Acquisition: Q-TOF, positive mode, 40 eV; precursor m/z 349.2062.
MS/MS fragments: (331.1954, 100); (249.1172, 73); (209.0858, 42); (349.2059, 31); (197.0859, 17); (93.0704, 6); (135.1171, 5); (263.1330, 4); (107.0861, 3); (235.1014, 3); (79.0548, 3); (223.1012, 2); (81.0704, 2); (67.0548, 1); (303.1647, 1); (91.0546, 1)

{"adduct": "[M+H]+", "neutral_mass": "348.1984", "candidate_formulas": "C18H34ClO2P (+1.2 ppm), C18H28N4OS (+1.6 ppm), C15H29FN4O2S (-1.7 ppm), C17H32O5S (+5.4 ppm); 31 CHNOPSFCl formulas within 10 ppm", "formula": "C18H28N4OS", "smiles": "C1(C2CCCN2c2cc(N3CCSCC3)ncn2)CCCCC1O"}
